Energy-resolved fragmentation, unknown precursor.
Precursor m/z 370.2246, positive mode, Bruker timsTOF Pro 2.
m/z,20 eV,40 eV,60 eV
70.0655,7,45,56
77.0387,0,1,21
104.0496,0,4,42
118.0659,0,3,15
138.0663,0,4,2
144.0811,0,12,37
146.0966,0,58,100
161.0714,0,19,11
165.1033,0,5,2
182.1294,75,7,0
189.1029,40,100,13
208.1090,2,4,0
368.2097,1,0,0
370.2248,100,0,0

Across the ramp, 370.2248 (C20H28N5O2+) is the base peak at the low end and 146.0966 (C10H12N+) at the high end.
ADDUCT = [M+H]+
FRAGMENTS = 189.1029 C11H13N2O+, 182.1294 C9H16N3O+, 161.0714 C9H9N2O+, 146.0966 C10H12N+, 144.0811 C10H10N+, 118.0659 C8H8N+, 104.0496 C7H6N+, 77.0387 C6H5+
FORMULA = C20H27N5O2
SMILES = CC(C)c1nc(C2CCCN2C(=O)NC2CCN(c3ccccc3)C2)no1
NAME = N-(1-phenylpyrrolidin-3-yl)-2-[5-(propan-2-yl)-1,2,4-oxadiazol-3-yl]pyrrolidine-1-carboxamide
